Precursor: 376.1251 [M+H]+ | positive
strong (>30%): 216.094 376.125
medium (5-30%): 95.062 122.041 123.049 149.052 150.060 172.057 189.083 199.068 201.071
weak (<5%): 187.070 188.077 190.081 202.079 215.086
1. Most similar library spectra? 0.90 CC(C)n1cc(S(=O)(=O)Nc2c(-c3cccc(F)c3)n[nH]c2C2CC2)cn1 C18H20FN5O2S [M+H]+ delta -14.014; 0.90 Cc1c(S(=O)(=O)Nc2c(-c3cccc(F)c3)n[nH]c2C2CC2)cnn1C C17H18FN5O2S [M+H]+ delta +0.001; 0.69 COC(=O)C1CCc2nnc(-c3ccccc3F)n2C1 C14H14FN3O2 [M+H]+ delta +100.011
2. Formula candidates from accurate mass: C17H18FN5O2S (+3.5 ppm), C14H19F6N3S (-6.8 ppm), C13H27ClNO7P (-9.4 ppm); 108 CHNOPSFCl formulas within 10 ppm
3. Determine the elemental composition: C17H18FN5O2S
4. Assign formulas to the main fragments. 216.094 C12H11FN3+; 202.079 C11H9FN3+; 199.068 C12H8FN2+; 189.083 C11H10FN2+; 172.057 C11H7FN+
5. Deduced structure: CCn1cc(S(=O)(=O)Nc2c(-c3cccc(F)c3)n[nH]c2C2CC2)cn1
6. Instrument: Bruker timsTOF Pro 2
7. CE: stepped 20/40/60 eV
8. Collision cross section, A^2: 186.3
